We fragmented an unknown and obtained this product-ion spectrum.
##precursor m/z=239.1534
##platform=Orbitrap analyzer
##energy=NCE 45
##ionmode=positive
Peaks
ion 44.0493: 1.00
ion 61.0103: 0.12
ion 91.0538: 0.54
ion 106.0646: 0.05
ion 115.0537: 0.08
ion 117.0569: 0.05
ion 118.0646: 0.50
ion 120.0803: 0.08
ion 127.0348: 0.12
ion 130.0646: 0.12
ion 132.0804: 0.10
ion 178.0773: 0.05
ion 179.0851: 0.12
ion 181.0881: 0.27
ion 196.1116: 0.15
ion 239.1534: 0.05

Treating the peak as [M+H]+ leaves a neutral of 239.1534 - 1.0073 = 238.1461 Da.
Considering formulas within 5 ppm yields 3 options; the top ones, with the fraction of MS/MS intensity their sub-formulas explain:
C8H22N4O2S -0.9 ppm, 50%
C6H16F2N8 -2.0 ppm, 93%
C16H18N2 -3.7 ppm, 93%
Rather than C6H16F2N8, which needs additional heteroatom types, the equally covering C16H18N2 is selected (-3.7 ppm, RDBE 9).
Peak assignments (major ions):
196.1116 C14H14N+, loss of C2H5N
181.0881 C13H11N+, loss of C3H8N
179.0851 C14H11+, loss of C2H8N2
132.0804 C9H10N+, loss of C7H9N
130.0646 C9H8N+, loss of C7H11N
118.0646 C8H8N+, loss of C8H11N
115.0537 C9H7+, loss of C7H12N2
91.0538 C7H7+, loss of C9H12N2; benzyl/tropylium
44.0493 C2H6N+, loss of C14H13N
Bond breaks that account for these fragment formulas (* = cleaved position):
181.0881 *c1c(N)cccc1C(*)c1ccccc1
132.0804 *C(CN(*)C)c1ccccc1
130.0646 *C(CN(*)C)c1ccccc1
91.0538 *C(*)c1ccccc1
Q: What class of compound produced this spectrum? Tetrahydroisoquinolines / 4-phenyltetrahydroisoquinolines
Our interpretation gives Nomifensine (C16H18N2): CN1Cc2c(N)cccc2C(c2ccccc2)C1
